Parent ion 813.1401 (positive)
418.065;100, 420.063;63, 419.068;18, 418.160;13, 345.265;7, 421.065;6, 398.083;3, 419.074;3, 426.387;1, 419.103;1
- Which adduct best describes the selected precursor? [2M+Na]+
- Neutral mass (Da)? 395.0757
- Formula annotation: C16H19BrFN5O
- MS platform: Bruker timsTOF Pro 2
- Which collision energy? 40 eV
- Collision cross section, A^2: 272.6
